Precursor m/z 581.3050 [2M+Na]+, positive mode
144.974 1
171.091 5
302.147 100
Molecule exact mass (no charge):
279.1583
From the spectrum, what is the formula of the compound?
C14H21N3O3
What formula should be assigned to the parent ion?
C28H42N6NaO6+
Which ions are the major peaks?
302.147 C14H21N3NaO3+
Inferred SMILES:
CCN(CC)c1ccc(C(=O)NC(C)C(=O)OC)cn1
Which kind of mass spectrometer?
Bruker timsTOF Pro 2
Collision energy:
20/40/60 eV combined
CCS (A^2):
247.7
